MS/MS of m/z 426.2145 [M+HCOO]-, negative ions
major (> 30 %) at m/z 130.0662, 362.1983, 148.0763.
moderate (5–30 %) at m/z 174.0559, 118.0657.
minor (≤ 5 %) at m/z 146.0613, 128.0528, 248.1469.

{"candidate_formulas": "C21H27N5O2 (-0.5 ppm), C16H30F3N5S (-2.9 ppm), C15H33Cl2N7 (-3.0 ppm), C15H29F2N5O4 (-6.5 ppm); 35 CHNOPSFCl formulas within 10 ppm", "formula": "C21H27N5O2", "precursor_ion": "C22H28N5O4-", "fragments": "362.1983 C21H24N5O-; 148.0763 C9H10NO-; 130.0662 C9H8N-", "groups": "alcohol, tertiary amine, urea, benzene ring, pyridine, piperazine", "smiles": "CN1CCN(c2ccc(CNC(=O)NC3c4ccccc4CC3O)cn2)CC1", "name": "3-(2-hydroxy-2,3-dihydro-1H-inden-1-yl)-1-{[6-(4-methylpiperazin-1-yl)pyridin-3-yl]methyl}urea", "instrument": "Bruker timsTOF Pro 2", "collision_energy": "40 eV", "ccs": "215.6"}
